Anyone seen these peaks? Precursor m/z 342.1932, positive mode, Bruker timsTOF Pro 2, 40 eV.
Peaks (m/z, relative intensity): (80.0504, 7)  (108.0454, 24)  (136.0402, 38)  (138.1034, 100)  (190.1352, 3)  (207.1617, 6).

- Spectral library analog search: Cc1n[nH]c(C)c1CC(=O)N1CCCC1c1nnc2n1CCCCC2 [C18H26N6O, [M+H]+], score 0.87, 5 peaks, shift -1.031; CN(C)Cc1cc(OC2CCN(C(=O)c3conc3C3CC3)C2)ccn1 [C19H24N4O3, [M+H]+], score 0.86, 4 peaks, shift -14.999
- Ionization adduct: [M+H]+
- Composition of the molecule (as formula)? C18H23N5O2
- Structure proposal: O=c1ccccn1CC(=O)N1CCCC1c1nnc2n1CCCCC2
